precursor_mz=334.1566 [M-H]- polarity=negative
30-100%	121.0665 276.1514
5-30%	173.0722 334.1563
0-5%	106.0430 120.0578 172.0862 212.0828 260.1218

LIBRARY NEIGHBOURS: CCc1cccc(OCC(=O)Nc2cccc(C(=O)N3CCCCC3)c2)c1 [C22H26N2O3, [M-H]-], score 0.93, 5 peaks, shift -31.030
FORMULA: C20H21N3O2
GROUPS: amide, benzene ring, imidazole
SMILES: Cc1cccc(C)c1OCC(=O)Nc1cccc(-c2nccn2C)c1
NAME: 2-(2,6-dimethylphenoxy)-N-[3-(1-methyl-1H-imidazol-2-yl)phenyl]acetamide
INSTRUMENT: Bruker timsTOF Pro 2
COLLISION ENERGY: stepped 20/40/60 eV
CCS: 185.4
